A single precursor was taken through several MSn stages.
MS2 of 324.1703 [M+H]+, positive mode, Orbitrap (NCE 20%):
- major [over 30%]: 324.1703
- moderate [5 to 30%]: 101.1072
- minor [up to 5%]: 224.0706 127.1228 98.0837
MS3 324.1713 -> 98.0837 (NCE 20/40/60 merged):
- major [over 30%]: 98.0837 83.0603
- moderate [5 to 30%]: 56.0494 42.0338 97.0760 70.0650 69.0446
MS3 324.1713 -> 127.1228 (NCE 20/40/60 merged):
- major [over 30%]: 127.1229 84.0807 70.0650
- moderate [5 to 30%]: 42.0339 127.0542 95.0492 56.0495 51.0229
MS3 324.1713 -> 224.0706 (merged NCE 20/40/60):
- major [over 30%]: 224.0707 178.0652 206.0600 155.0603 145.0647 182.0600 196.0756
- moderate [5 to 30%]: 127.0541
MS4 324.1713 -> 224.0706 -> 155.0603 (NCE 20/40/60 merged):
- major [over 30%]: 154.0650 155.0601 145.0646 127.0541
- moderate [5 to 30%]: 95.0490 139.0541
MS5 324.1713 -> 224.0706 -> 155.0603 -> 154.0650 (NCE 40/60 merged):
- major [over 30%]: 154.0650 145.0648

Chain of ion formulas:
C19H22N3O2+ -(C14H12NO2)-> C5H10N2+
C19H22N3O2+ -(C12H7NO2)-> C7H15N2+
C19H22N3O2+ -(C5H12N2)-> C14H10NO2+
formula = C19H21N3O2
smiles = CN1CCN(C2CC(=O)N(c3cccc4ccccc34)C2=O)CC1
